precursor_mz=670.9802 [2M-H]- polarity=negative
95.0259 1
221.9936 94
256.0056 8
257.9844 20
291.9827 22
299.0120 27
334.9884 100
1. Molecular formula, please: C12H8ClF3N2O2S
2. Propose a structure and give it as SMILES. O=C(NCc1csc(=O)[nH]1)c1ccc(C(F)(F)F)cc1Cl
3. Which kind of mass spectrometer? Bruker timsTOF Pro 2
4. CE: 40 eV
5. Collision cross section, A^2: 230.9
